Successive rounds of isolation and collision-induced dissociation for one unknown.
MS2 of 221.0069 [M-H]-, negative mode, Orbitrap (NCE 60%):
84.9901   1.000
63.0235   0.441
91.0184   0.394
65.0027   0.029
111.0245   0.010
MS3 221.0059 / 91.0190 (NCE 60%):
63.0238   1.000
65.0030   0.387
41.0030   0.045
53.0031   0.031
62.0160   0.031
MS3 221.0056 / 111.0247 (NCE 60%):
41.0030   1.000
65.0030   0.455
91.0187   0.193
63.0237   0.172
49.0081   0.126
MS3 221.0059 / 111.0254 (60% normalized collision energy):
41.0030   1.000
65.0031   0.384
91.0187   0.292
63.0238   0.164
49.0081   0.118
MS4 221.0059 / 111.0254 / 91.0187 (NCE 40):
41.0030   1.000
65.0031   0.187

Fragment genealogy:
C8H4F3O4-, minus C2HF3O3 gives C6H3O-
FORMULA	C8H5F3O4
NAME	3-hydroxy-5-(trifluoromethoxy)benzoic acid
SMILES	O=C(O)c1cc(O)cc(OC(F)(F)F)c1
